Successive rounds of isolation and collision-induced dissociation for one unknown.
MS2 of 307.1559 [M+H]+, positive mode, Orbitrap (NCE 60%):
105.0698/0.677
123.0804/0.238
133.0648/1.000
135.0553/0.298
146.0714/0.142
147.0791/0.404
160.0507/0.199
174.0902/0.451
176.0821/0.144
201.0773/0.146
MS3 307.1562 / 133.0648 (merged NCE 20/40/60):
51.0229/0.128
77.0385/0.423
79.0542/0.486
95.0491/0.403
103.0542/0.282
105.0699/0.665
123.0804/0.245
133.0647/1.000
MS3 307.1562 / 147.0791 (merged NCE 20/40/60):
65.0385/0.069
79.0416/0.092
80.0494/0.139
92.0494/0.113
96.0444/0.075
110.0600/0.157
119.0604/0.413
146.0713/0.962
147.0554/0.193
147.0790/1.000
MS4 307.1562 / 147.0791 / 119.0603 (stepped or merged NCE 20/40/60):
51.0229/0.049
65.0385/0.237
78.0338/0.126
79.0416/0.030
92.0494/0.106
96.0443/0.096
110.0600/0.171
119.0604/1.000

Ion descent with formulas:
C18H19N4O+, minus C9H10N4 gives C9H9O+
1. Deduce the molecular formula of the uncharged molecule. C18H18N4O
2. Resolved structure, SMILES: Cc1ccc(C)c(C(=O)Nc2ccc(-n3ccnc3C)nc2)c1
